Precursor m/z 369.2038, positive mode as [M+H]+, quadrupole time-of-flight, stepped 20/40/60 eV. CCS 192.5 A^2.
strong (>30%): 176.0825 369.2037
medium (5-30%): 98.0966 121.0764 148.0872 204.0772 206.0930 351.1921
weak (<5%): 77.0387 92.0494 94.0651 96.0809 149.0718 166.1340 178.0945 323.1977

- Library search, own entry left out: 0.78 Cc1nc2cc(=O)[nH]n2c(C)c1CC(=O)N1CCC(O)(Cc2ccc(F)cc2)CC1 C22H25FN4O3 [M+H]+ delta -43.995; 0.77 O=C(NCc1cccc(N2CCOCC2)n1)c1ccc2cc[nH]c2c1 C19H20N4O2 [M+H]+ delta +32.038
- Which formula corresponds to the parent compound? C19H24N6O2
- Exam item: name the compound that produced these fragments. 5,7-dimethyl-6-(2-oxo-2-{4-[(1H-pyrazol-1-yl)methyl]piperidin-1-yl}ethyl)-1H,2H-pyrazolo[1,5-a]pyrimidin-2-one
- 2D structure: Cc1nc2cc(=O)[nH]n2c(C)c1CC(=O)N1CCC(Cn2cccn2)CC1
